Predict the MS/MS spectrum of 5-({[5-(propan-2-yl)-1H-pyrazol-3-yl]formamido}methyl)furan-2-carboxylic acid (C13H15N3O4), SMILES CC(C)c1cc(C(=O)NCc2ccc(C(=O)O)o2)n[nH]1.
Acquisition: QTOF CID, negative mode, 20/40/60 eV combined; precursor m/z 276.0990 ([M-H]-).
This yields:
>30% | 81.0450, 94.0525, 109.0759 [C6H9N2-], 232.1005, 232.1091 [C12H14N3O2-]
<5% | 214.0985 [C12H12N3O-]
